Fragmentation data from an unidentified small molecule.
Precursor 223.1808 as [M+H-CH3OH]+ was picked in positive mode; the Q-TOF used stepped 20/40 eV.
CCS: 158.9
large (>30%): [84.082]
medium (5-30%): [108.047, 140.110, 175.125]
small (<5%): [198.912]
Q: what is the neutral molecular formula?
C14H26N2O2
Anyone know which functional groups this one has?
amide, methoxy, secondary amine, piperidine
Annotation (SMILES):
COC1(C)CC(NC(=O)C2CCCCN2)C1(C)C
Best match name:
N-(3-methoxy-2,2,3-trimethylcyclobutyl)piperidine-2-carboxamide
